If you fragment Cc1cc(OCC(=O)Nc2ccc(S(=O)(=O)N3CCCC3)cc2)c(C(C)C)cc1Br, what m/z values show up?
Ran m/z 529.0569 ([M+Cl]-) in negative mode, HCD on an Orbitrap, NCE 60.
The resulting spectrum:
picco 78.918 int. 30
picco 225.071 int. 3
picco 226.054 int. 8
picco 227.008 int. 100
picco 317.045 int. 3
picco 435.081 int. 3
